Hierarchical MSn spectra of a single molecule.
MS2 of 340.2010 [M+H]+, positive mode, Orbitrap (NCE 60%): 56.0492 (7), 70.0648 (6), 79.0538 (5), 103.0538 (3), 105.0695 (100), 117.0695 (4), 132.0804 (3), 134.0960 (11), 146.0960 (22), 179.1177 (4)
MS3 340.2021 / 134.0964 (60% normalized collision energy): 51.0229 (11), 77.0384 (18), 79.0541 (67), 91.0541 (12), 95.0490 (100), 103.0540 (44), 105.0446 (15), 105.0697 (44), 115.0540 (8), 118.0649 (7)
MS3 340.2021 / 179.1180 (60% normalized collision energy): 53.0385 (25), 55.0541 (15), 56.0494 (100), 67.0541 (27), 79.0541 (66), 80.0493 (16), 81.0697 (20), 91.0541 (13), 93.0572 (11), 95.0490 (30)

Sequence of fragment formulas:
C20H26N3O2+, minus C11H14N2O2 gives C9H12N+
C20H26N3O2+, minus C10H11NO gives C10H15N2O+
1. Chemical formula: C20H25N3O2
2. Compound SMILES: c1cccc(CC2C(=O)NCCCN2Cc2noc3c2CCCC3)c1
